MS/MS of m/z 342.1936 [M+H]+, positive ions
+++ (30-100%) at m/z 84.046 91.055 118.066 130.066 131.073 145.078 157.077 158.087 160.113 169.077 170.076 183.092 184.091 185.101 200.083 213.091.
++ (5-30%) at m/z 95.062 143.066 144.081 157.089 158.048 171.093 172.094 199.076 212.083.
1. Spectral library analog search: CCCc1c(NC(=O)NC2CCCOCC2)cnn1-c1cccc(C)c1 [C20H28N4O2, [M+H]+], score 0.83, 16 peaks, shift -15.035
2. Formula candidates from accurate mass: C17H28ClN3O2 (-2.0 ppm), C18H23N5O2 (+3.4 ppm), C10H28ClN9S (-4.0 ppm), C13H29FN3O4P (-4.8 ppm), C11H28FN7S2 (+9.3 ppm); 31 CHNOPSFCl formulas within 10 ppm
3. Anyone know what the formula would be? C18H23N5O2
4. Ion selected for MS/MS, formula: C18H24N5O2+
5. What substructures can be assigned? lactam; urea; benzene ring; pyrazole
6. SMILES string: N(C(=O)Nc1cnn(-c2ccc(C)cc2)c1CCC)C1CNC(=O)C1
7. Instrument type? Bruker timsTOF Pro 2
8. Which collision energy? 60 eV
9. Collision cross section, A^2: 190.3
